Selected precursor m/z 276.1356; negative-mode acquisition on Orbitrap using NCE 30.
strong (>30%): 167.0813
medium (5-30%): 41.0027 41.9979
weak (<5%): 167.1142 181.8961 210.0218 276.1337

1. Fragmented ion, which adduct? [M-H]-
2. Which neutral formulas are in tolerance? C14H19N3O3 (+0.8 ppm), C9H20ClN7O (+3.9 ppm), C8H20N7O2P (+4.6 ppm); 5 CHNOPSFCl formulas within 5 ppm
3. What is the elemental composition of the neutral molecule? C14H19N3O3
4. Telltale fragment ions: 41.9979 = cyanate
5. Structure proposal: NC(=O)C1(NC(=O)c2cc(C3CC3)no2)CCCCC1
